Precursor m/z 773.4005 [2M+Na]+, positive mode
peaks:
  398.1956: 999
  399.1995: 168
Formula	C22H25N5O
Instrument	Bruker timsTOF Pro 2
Collision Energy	40 eV
Ccs	282.0
